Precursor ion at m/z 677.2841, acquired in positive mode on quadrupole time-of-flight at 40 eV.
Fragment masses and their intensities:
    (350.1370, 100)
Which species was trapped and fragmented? [2M+Na]+
Formula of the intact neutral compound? C19H21NO4
